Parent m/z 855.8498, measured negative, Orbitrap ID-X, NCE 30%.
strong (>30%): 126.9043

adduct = [M+Cl]-
formula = C19H26I3N3O9
smiles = CC(=O)N(CC(O)CO)c1c(I)c(C(=O)NCC(O)CO)c(I)c(C(=O)NCC(O)CO)c1I
name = iohexol
